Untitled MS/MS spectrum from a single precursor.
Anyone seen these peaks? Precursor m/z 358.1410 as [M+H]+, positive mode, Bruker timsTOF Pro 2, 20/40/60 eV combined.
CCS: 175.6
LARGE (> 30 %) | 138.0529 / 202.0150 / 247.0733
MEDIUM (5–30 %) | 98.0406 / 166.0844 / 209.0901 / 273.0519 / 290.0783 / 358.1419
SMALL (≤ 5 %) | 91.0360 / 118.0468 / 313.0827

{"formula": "C13H22F3N3O3S", "smiles": "CCC=CCNC(=O)N1CC(C(F)(F)F)C(S(=O)(=O)N(C)C)C1", "name": "(3S,4S)-3-(dimethylsulfamoyl)-N-(pent-2-en-1-yl)-4-(trifluoromethyl)pyrrolidine-1-carboxamide"}
